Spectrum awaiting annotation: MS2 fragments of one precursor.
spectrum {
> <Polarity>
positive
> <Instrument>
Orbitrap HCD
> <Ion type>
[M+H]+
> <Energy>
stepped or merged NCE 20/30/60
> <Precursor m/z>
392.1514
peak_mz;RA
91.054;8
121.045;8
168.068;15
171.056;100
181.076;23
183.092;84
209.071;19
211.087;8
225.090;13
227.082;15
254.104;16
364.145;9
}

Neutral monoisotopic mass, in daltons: 391.1445
What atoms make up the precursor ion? C21H19FN5O2+
Which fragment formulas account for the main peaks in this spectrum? 254.104 C13H12N5O+, 121.045 C8H6F+, 91.054 C7H7+
The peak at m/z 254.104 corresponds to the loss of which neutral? C8H7FO
Which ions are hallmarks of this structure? 91.054 = benzyl/tropylium
Formula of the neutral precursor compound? C21H18FN5O2
Calc. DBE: 15
Does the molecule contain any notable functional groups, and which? amide, alcohol, benzene ring, pyridine, aryl fluoride
SMILES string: c1(C)c(C(=O)NC(CO)c2ccc(F)cc2)nnn1-c1cccc2cnccc12
